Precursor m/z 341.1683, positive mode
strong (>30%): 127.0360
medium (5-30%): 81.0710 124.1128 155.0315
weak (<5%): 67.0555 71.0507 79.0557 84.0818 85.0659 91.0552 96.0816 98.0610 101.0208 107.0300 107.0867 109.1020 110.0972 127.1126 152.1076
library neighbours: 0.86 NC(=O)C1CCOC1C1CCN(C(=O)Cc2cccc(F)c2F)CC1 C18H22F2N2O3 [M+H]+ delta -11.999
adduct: [M+H]+
formula: C17H22F2N2O3
precursor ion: C17H23F2N2O3+
fragments: 155.0315 C8H5F2O+; 127.0360 C7H5F2+; 81.0710 C6H9+
smiles: O=C(NCCCC1CCCCO1)NC1COc2cc(F)cc(F)c21
instrument: Bruker timsTOF Pro 2
collision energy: 60 eV
